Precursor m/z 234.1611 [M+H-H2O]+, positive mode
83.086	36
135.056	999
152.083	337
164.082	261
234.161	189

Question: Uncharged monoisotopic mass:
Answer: 251.1634
Question: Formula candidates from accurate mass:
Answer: C10H22FN3O3 (-0.5 ppm), C12H26ClNO2 (-3.3 ppm), C13H21N3O2 (+4.0 ppm), C8H22ClN7 (+7.4 ppm), C10H25N3O2S (-9.4 ppm); 6 CHNOPSFCl formulas within 10 ppm
Question: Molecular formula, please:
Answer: C13H21N3O2
Question: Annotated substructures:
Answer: amide; alcohol; pyrazole
Question: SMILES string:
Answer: CC(C)C(C)(O)CNC(=O)c1n[nH]c2c1CCC2
Question: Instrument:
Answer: Bruker timsTOF Pro 2
Question: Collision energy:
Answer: 20 eV
